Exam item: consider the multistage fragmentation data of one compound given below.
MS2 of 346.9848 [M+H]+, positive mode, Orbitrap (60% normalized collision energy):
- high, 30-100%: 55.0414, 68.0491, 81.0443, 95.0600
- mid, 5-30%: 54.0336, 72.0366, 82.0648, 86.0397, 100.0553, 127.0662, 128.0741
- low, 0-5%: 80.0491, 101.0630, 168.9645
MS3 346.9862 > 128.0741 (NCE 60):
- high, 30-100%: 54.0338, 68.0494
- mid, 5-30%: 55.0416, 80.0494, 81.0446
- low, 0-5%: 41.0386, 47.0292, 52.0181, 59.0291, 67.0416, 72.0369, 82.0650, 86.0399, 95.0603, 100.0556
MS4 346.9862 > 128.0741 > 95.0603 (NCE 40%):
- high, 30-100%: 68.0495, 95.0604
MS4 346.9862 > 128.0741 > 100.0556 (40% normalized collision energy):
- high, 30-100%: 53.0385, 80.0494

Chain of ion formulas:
C12H13BrFN2O2S+ -(C6H4BrO2S)-> C6H9FN2+ -(CH2F)-> C5H7N2+
C12H13BrFN2O2S+ -(C6H4BrO2S)-> C6H9FN2+ -(CH2N)-> C5H7FN+
formula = C12H12BrFN2O2S
smiles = c1c(CS(=O)(=O)c2ccccc2Br)cnn1CCF
